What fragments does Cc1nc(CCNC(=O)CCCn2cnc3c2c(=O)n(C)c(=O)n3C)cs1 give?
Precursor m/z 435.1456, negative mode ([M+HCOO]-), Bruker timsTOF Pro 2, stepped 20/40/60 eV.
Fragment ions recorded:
**LOW ABUNDANCE, below 5%** 389.1396
**LESS ABUNDANT, 5-30%** 164.0350
**ABUNDANT, above 30% of base peak** 179.0572
